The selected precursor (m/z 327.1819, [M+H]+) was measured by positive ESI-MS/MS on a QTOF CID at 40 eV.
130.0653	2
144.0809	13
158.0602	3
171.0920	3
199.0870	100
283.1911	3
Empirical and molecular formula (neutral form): C18H22N4O2. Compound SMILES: Cc1cccc(-c2nc(C(=O)N3CC(=O)N(C)C(C)C3)c(C)[nH]2)c1.
